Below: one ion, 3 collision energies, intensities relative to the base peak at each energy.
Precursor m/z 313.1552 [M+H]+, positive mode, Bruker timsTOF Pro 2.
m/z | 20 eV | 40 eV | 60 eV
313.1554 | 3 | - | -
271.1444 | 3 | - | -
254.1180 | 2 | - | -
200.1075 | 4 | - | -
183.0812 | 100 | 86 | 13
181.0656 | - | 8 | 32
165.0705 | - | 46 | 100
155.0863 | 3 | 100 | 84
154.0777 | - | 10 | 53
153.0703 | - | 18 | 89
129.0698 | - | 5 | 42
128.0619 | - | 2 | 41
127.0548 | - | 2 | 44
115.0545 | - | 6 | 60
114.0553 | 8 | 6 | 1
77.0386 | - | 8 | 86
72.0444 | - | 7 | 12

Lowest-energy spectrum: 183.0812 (C13H11O+) on top. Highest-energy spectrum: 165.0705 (C13H9+) on top.
Fragments: 183.0812 C13H11O+, 181.0656 C13H9O+, 165.0705 C13H9+, 155.0863 C12H11+, 154.0777 C12H10+, 153.0703 C12H9+, 77.0386 C6H5+, 72.0444 C3H6NO+
Formula: C18H20N2O3
Smiles: c1(Oc2ccccc2)ccccc1CNC(=O)CCNC(C)=O
